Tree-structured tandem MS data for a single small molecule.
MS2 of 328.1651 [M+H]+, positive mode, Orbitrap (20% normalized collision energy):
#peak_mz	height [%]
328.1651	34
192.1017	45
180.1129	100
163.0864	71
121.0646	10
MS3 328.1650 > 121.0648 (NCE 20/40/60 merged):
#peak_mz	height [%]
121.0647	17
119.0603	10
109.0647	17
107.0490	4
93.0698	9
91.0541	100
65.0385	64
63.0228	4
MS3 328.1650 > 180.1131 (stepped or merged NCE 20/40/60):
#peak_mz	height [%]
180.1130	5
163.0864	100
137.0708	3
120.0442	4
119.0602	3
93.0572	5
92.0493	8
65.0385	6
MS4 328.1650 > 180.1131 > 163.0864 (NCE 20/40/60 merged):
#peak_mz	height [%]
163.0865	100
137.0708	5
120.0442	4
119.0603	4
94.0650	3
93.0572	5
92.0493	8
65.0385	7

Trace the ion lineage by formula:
C18H22N3O3+ -(C10H13N3O2)-> C8H9O+
C18H22N3O3+ -(C9H8O2)-> C9H14N3O+ -(H3N)-> C9H11N2O+
Formula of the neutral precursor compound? C18H21N3O3. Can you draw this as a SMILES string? COc1ccccc1CC(=O)NCCn1nc(C2CC2)ccc1=O.
